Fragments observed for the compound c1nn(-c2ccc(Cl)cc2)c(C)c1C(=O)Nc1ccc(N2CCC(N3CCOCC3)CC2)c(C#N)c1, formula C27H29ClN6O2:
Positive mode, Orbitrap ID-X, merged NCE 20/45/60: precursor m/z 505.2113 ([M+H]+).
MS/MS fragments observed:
219.032|100.0
418.143|38.3
505.211|26.8
55.054|17.5
226.098|15.1
193.053|11.5
152.026|8.5
201.102|7.4
200.118|5.8
364.096|4.9
88.076|4.6
183.092|4.5
